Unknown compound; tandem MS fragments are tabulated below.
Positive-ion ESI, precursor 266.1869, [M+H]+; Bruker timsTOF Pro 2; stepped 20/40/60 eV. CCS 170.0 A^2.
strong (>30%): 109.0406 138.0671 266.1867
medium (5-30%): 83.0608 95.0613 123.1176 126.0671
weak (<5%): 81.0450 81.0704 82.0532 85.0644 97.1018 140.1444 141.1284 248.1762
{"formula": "C14H23N3O2", "name": "N-{[(2S,3R)-2-tert-butyloxolan-3-yl]methyl}-1-methyl-1H-pyrazole-5-carboxamide", "smiles": "Cn1nccc1C(=O)NCC1CCOC1C(C)(C)C"}
